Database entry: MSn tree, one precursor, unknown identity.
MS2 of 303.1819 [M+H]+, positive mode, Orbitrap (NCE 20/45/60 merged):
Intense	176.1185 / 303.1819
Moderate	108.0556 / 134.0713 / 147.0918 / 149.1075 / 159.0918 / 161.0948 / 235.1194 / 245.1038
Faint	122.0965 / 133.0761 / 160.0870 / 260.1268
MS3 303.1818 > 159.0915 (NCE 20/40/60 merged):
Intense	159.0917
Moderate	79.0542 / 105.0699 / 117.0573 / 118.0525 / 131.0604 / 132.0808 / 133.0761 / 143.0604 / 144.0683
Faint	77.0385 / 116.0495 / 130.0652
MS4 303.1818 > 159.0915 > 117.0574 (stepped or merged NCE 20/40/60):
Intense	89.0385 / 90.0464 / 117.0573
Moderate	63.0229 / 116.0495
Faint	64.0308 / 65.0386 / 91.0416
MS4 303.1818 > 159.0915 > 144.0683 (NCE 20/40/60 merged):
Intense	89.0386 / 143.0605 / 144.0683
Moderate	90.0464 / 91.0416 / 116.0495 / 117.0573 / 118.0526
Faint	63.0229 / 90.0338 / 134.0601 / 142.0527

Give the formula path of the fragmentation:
C16H23N4O2+ -(C6H12N2O2)-> C10H11N2+ -(C2H4N)-> C8H7N+
C16H23N4O2+ -(C6H12N2O2)-> C10H11N2+ -(CH3)-> C9H8N2+
Q: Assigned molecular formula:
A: C16H22N4O2
Q: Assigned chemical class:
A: Carboxylic acids and derivatives / Amino acids, peptides, and analogues
Q: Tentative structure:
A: C=CC(C)(C)c1[nH]cnc1C=C1NC(=O)C(C(C)C)NC1=O
Q: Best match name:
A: Aurantiamine
Q: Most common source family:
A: Trichocomaceae
